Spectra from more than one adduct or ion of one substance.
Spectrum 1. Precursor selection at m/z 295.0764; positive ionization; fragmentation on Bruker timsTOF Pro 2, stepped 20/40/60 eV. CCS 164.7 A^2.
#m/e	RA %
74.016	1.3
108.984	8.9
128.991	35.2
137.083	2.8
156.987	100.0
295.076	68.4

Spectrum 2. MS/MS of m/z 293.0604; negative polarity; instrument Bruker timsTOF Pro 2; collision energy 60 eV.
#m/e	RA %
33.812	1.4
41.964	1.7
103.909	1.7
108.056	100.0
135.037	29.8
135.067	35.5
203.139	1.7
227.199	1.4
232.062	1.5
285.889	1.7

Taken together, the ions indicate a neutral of 294.0691 from 295.0764 as [M+H]+, 294.0677 from 293.0604 as [M-H]-.
formula: C13H12ClFN4O
fragments: from the [M+H]+ precursor, 156.987 C7H3ClFO+, 128.991 C6H3ClF+, 108.984 C6H2Cl+
name: 3-[1-(5-chloro-2-fluorobenzoyl)pyrrolidin-3-yl]-4H-1,2,4-triazole
smiles: O=C(c1cc(Cl)ccc1F)N1CCC(c2nnc[nH]2)C1
